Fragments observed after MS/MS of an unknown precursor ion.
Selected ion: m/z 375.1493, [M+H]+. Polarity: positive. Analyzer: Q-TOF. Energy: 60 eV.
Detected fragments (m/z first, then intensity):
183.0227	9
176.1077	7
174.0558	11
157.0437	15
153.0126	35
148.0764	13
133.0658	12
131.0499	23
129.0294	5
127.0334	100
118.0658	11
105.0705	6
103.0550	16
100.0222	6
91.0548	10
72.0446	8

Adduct [M+H]+ -> M = 375.1493 - 1.0073 = 374.1420 Da
Of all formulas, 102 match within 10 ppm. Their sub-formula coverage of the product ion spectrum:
C11H22N10OS2 +0.2 ppm, 94%
C15H23FN4O4S -1.0 ppm, 98%
C18H22N4O3S +2.0 ppm, 98%
C16H27N2O4PS -2.4 ppm, 98%
C17H27ClN2O3S -2.9 ppm, 94%
Parsimony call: C18H22N4O3S (+2.0 ppm, RDBE 10) beats C15H23FN4O4S, which covers the fragments equally but needs more heteroatom kinds.
Breaking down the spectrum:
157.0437 C6H9N2OS+, loss of C12H14N2O2
153.0126 C6H5N2OS+, loss of C12H18N2O2
148.0764 C9H10NO+, loss of C9H13N3O2S
133.0658 C9H9O+, loss of C9H14N4O2S
131.0499 C9H7O+, loss of C9H16N4O2S
127.0334 C5H7N2S+, loss of C13H16N2O3
103.0550 C8H7+, loss of C10H16N4O3S
Formula C18H22N4O3S - structure s1c(NC(=O)NCCc2cccc(C(=O)N(C)C)c2)nc2c1COCC2.
